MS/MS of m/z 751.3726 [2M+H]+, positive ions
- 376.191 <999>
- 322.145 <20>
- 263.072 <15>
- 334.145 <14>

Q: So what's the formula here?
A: C24H25NO3
Q: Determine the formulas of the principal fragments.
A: 376.191 C24H26NO3+
Q: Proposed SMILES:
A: Cc1c(-c2ccccc2)oc2c(C(=O)N(C(C)C)C3CCC3)cccc2c1=O
Q: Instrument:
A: Bruker timsTOF Pro 2
Q: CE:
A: 40 eV
Q: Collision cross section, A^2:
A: 263.0
